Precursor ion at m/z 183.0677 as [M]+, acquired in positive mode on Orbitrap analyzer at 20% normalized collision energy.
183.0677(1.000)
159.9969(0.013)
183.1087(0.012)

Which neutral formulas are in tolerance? C12H9NO (-0.9 ppm), C4H11ClFN5 (-2.5 ppm)
Which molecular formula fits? C12H9NO
